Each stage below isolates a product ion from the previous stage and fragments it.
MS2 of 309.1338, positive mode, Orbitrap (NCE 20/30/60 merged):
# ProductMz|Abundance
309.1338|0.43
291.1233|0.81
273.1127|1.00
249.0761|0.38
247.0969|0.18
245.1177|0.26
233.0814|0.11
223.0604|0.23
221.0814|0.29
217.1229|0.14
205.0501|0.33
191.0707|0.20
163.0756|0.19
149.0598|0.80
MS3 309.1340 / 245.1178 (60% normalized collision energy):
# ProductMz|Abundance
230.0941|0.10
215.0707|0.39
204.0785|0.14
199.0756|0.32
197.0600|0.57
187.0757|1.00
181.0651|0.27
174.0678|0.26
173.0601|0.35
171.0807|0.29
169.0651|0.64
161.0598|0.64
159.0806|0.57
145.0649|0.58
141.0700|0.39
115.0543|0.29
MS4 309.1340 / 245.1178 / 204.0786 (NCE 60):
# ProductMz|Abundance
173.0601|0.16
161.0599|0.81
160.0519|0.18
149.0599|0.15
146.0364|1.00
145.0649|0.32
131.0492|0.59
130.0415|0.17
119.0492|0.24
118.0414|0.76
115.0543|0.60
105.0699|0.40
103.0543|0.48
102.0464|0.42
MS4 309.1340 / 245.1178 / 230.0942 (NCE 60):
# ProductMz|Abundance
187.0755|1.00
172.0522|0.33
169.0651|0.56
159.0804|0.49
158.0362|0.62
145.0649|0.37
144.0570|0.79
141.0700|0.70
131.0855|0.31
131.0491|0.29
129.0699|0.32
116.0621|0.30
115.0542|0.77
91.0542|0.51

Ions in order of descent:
C16H21O6+, minus CH4O3 gives C15H17O3+, minus C3H5 gives C12H12O3+
C16H21O6+, minus CH4O3 gives C15H17O3+, minus CH3 gives C14H14O3+
ADDUCT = [M+H]+
FORMULA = C16H20O6
CLASS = Phenylpropanoids and polyketides > Isocoumarins and derivatives
SMILES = COc1cc(OC)c2c(=O)oc(CC(O)CC(C)O)cc2c1
